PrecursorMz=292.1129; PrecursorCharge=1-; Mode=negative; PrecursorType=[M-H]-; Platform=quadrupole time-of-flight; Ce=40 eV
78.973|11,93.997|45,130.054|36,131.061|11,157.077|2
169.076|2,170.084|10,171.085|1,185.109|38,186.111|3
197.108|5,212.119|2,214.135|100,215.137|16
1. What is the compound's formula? C14H19N3O2S
2. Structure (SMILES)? [nH]1c(CC2CCN(S(C)(=O)=O)CC2)nc2ccccc12
3. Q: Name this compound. 2-[(1-methanesulfonylpiperidin-4-yl)methyl]-1H-1,3-benzodiazole
